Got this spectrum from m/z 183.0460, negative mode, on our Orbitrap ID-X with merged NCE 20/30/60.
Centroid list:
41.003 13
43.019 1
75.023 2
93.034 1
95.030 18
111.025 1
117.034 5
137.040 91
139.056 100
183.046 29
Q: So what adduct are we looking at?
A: [M-H]-
Q: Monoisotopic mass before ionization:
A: 184.0536
Q: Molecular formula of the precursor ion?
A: C9H8FO3-
Q: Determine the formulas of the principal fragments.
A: 139.056 C8H8FO-, 137.040 C8H6FO-, 117.034 C8H5O-, 95.030 C6H4F-, 41.003 C2HO-
Q: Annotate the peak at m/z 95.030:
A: C6H4F-
Q: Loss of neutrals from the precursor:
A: CO2 (carbon dioxide) to 139.056; CH2O2 (formic acid (or H2O + CO)) to 137.040
Q: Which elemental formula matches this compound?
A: C9H9FO3
Q: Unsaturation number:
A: 5
Q: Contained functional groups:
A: carboxylic acid; alcohol; benzene ring; aryl fluoride
Q: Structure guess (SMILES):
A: c1(C(C)(O)C(=O)O)ccc(F)cc1
